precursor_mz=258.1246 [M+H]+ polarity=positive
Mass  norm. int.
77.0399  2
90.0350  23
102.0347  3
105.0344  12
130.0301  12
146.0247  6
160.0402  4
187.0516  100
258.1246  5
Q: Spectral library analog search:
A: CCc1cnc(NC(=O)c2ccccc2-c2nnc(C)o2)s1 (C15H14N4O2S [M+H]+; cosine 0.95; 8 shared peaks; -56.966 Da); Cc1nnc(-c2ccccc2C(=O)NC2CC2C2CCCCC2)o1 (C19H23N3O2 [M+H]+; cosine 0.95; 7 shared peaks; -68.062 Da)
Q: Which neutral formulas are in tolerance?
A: C14H15N3O2 (+3.5 ppm), C13H20ClNO2 (-3.6 ppm), C11H19N3O2S (-9.6 ppm); 17 CHNOPSFCl formulas within 10 ppm
Q: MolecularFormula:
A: C14H15N3O2
Q: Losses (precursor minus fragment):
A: C4H9N (pyrrolidine) to 187.0516
Q: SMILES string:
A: o1c(C)nnc1-c1ccccc1C(=O)N1CCCC1
Q: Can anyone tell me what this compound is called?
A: 2-methyl-5-[2-(pyrrolidine-1-carbonyl)phenyl]-1,3,4-oxadiazole
Q: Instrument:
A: Bruker timsTOF Pro 2
Q: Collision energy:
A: 20/40/60 eV combined
Q: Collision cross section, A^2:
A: 156.0
